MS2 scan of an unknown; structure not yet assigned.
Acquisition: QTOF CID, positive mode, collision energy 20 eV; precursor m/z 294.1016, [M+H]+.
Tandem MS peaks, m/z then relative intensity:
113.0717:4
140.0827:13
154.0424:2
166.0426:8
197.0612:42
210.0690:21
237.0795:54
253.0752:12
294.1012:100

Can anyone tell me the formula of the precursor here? C14H17ClN3O2+
Fragment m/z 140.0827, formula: C6H10N3O+
To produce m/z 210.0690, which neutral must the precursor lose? C3H4N2O
Identify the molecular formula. C14H16ClN3O2
What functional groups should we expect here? tertiary amine; benzene ring; morpholine; aryl chloride
Translate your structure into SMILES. Cc1nonc1CN1CCOC(c2ccccc2Cl)C1
